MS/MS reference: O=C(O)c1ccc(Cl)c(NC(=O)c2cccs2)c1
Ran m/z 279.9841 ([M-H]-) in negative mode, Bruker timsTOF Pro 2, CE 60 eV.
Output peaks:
82.9965 100 C4H3S-
89.0267 53 C6H3N-
88.0212 12
91.0191 5 C6H3O-
